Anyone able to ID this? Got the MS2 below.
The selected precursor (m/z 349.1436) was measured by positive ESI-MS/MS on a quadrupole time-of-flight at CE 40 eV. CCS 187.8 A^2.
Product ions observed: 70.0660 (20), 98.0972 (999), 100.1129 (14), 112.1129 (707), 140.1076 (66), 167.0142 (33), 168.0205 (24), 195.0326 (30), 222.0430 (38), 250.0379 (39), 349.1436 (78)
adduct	[M+H]+
formula	C17H21ClN4O2
smiles	COc1ccc(-c2cn(CC(=O)N3CCC(C)CC3)nn2)c(Cl)c1
